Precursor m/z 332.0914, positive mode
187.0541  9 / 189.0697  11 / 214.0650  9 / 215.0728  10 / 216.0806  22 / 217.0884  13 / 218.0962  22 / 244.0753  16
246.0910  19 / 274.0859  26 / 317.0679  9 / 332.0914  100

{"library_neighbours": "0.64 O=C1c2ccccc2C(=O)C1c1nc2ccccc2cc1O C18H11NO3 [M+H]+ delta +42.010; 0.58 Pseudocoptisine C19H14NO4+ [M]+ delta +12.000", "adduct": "[M]+", "formula": "C20H14NO4+", "class": "Benzophenanthridine alkaloids / Quaternary benzophenanthridine alkaloids", "name": "Sanguinarine", "smiles": "c12c[n+](C)c3c4cc5c(cc4ccc3c1ccc1c2OCO1)OCO5", "main_family": "Papaveraceae", "instrument": "Orbitrap ID-X, MSn scans merged into one pseudo-MS2", "collision_energy": "stepped or merged NCE 20/40/60"}
